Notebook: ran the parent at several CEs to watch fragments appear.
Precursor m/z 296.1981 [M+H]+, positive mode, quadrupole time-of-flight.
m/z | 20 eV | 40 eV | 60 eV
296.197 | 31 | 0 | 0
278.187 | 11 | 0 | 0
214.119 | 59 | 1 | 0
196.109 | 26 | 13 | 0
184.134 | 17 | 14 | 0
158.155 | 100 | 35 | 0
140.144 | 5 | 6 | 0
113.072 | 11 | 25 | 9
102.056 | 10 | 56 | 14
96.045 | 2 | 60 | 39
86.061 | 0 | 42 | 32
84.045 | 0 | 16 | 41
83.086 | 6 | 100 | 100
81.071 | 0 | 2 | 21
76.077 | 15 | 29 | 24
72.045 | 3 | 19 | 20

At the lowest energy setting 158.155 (C9H20NO+) is the base peak; at the highest, 83.086 (C6H11+) is.
Q: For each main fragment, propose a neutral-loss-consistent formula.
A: 278.187 C15H24N3O2+, 214.119 C9H16N3O3+, 196.109 C9H14N3O2+, 184.134 C10H18NO2+, 158.155 C9H20NO+, 113.072 C5H9N2O+, 102.056 C4H8NO2+, 96.045 C5H6NO+
Q: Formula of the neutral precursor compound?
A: C15H25N3O3
Q: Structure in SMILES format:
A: Cc1noc(C)c1NC(=O)N(CC(C)O)C1CCCCC1
